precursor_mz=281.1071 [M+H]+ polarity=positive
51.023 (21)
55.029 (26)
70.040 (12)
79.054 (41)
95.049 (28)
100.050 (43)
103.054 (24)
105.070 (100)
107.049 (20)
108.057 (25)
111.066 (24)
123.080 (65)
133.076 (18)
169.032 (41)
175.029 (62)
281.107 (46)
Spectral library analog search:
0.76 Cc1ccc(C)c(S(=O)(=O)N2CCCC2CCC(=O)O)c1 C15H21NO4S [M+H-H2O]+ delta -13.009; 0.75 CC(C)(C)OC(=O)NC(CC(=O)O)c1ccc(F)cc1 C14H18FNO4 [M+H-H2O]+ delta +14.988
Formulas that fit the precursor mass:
C12H13F5N2 (-0.2 ppm), C12H22ClO3P (+1.1 ppm), C12H16N4O2S (+1.5 ppm), C11H18ClFN2O3 (+2.9 ppm), C10H21N2O3PS (-4.4 ppm); 15 CHNOPSFCl formulas within 5 ppm
Assigned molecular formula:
C12H16N4O2S
Loss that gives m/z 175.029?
C8H10
Structure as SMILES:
Cc1ccc(S(=O)(=O)N(C)Cc2ncn[nH]2)c(C)c1
Instrument:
Orbitrap ID-X, MSn scans merged into one pseudo-MS2
Energy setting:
stepped or merged NCE 20/30/40/60
